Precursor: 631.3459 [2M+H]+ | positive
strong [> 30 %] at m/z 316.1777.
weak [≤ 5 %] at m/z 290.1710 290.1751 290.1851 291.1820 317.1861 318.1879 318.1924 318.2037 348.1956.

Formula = C16H21N5O2
Fragments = 316.1777 C16H22N5O2+
Instrument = Bruker timsTOF Pro 2
Collision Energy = 20 eV
Ccs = 248.4
